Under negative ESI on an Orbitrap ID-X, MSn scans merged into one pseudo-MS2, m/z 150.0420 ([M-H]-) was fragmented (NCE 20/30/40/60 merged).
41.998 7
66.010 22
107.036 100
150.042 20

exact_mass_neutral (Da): 151.0494. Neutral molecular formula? C5H5N5O. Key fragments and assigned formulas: 107.036 C4H3N4-; 41.998 CNO-. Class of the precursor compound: Triazinones. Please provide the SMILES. c1(=O)nc(N)[nH]c2nccn12.
